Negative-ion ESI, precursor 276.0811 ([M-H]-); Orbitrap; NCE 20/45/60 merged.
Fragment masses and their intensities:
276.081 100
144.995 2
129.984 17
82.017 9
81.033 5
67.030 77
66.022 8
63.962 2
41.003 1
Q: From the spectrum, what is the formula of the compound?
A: C13H15N3O2S
Q: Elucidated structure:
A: C1(NS(=O)(=O)c2cn[nH]c2)CCCc2ccccc21
